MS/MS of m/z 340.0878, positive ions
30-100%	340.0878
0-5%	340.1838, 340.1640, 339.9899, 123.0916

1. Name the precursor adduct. [M+H]+
2. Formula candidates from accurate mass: C15H18ClN3O2S (-0.9 ppm), C10H21ClF2NO5P (-2.6 ppm), C23H14ClN (-2.8 ppm), C16H10F5N3 (+3.1 ppm); 47 CHNOPSFCl formulas within 5 ppm
3. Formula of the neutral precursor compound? C15H18ClN3O2S
4. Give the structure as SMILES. Cc1c(Cl)cccc1S(=O)(=O)N1CC(Cn2ccnc2C)C1
5. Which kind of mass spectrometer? Orbitrap ID-X
6. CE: NCE 20
